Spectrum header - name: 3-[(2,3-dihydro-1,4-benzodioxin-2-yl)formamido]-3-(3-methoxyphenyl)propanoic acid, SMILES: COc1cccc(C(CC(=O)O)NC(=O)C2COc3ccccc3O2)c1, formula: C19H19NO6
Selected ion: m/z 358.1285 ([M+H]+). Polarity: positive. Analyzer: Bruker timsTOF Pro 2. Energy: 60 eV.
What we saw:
Dominant (above 30% of base peak): m/z 94.0421 109.0654 135.0448
Intermediate (5-30%): m/z 77.0396 79.0549 107.0501 118.0424 133.0655 136.0762 161.0607
Minor (below 5%): m/z 91.0551 103.0548 105.0706 109.0297 137.0605 146.0368
CCS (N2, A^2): 261.6
